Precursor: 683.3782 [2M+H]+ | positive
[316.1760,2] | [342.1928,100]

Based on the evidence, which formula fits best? C18H23N5O2. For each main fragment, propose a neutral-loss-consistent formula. 342.1928 C18H24N5O2+. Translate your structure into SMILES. Cc1nc(C2CC2)ccc1C(=O)N(C)CC1OCCC1c1ncn[nH]1. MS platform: Bruker timsTOF Pro 2. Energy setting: 20 eV. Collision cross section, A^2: 252.0.
